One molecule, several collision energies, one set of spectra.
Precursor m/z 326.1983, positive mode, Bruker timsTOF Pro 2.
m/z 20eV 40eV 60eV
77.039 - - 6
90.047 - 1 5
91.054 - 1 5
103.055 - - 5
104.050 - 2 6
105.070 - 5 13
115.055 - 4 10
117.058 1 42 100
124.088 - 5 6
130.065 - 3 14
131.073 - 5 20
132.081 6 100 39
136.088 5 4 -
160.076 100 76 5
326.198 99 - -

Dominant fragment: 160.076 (C10H10NO+) at low energy, 117.058 (C8H7N+) at high energy.
Adduct: [M+H]+
Fragments: 160.076 C10H10NO+; 132.081 C9H10N+; 131.073 C9H9N+; 130.065 C9H8N+; 117.058 C8H7N+; 115.055 C9H7+
Formula: C18H23N5O
Smiles: Cc1nc(C2CC2)ccc1C(=O)N(C)Cc1nnc(C2CC2)n1C
